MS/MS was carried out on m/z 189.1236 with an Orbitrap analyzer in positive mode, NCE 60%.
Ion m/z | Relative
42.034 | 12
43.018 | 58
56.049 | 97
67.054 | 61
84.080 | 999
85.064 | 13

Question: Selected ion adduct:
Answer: [M+H]+
Question: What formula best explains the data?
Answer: C8H16N2O3
Question: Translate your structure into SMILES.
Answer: O=C(O)C(CCCCN)NC(C)=O
